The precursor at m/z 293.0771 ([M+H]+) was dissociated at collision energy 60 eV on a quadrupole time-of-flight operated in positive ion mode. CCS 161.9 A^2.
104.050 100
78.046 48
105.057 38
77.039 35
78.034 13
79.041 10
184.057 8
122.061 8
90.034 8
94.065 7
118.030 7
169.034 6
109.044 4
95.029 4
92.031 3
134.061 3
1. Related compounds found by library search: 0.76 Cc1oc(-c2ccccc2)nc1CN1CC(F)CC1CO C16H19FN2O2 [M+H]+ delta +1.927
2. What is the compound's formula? C11H14F2N2O3S
3. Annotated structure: C(=O)(C(F)F)N(C)c1ccc(S(=O)(=O)N(C)C)cc1
